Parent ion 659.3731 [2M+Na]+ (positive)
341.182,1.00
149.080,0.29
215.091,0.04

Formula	C14H22N8O
Rdbe	8
Smiles	O=C(NCCCc1nc[nH]n1)Nc1ncn(C2CCCCC2)n1
Name	1-(1-cyclohexyl-1H-1,2,4-triazol-3-yl)-3-[3-(1H-1,2,4-triazol-3-yl)propyl]urea
Instrument	Bruker timsTOF Pro 2
Collision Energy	stepped 20/40/60 eV
Ccs	263.8
